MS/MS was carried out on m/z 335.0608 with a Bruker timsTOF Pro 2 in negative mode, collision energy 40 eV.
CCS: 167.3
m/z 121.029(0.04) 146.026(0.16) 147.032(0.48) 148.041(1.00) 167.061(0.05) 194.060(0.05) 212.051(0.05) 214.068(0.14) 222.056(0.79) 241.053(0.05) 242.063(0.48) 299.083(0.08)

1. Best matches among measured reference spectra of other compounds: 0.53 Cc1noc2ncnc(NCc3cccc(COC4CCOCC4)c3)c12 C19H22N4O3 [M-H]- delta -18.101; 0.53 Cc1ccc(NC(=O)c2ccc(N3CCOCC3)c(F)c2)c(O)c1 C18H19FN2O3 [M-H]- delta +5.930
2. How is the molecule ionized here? [M-H]-
3. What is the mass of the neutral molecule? 336.0677
4. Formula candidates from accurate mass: C16H14ClFN2O3 (+1.1 ppm), C10H15F3O9 (+3.7 ppm), C16H17ClN2O2S (-5.5 ppm); 106 CHNOPSFCl formulas within 10 ppm
5. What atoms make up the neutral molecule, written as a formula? C16H14ClFN2O3
6. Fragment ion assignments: 299.083 C16H12FN2O3-; 242.063 C14H9FNO2-; 222.056 C14H8NO2-; 214.068 C13H9FNO-; 148.041 C8H6NO2-
7. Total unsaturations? 10
8. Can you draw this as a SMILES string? CNC(=O)c1cc(NC(=O)Cc2ccc(O)cc2Cl)ccc1F
